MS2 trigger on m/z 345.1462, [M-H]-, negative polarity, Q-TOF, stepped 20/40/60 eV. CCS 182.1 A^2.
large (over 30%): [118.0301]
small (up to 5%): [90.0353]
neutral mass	346.1529
formula	C18H22N2O5
fragments	118.0301 C7H4NO-; 90.0353 C6H4N-
smiles	C(#N)c1ccccc1OC(C)C(=O)N(CCC(=O)O)CC1CCCO1
